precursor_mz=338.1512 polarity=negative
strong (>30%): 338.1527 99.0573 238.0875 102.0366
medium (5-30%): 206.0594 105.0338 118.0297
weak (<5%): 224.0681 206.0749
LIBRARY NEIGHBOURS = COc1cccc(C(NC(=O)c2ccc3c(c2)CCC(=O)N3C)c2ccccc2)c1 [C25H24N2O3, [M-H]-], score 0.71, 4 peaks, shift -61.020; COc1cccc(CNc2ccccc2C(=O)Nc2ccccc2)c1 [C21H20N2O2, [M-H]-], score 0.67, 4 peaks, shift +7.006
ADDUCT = [M-H]-
FORMULA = C19H21N3O3
FRAGMENTS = 238.0875 C15H12NO2-; 206.0594 C14H8NO-; 105.0338 C7H5O-; 102.0366 C7H4N-; 99.0573 C4H7N2O-
SMILES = COc1ccccc1C(NC(=O)N1CCNC(=O)C1)c1ccccc1
INSTRUMENT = Bruker timsTOF Pro 2
COLLISION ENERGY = stepped 20/40 eV
CCS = 185.1
